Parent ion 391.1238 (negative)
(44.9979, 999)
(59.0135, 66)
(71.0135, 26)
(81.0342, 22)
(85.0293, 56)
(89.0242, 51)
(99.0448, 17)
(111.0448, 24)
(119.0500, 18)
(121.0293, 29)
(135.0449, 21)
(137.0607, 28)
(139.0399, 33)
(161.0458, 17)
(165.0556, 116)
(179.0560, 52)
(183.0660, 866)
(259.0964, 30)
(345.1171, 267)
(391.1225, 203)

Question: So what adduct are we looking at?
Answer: [M+HCOO]-
Question: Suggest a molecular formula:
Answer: C15H22O9
Question: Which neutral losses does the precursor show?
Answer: CH2O2 (formic acid from the adduct) to 345.1171
Question: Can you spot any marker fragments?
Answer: 59.0135 = acetate or sugar cross-ring ion
Question: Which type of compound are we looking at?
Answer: Lipids and lipid-like molecules > Prenol lipids > Terpene glycosides
Question: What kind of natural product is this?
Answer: Terpenoids > Monoterpenoids > Iridoids monoterpenoids
Question: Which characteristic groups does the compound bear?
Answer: alcohol; glycoside
Question: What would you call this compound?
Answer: Aucubin
Question: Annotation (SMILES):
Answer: OCC1=CC(O)C2C=COC(OC3OC(CO)C(O)C(O)C3O)C12
Question: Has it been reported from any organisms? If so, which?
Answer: Veronica persica, Plantago lanceolata and 175 more
Question: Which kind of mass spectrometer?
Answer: Orbitrap ID-X
Question: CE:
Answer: stepped or merged NCE 15/20/60
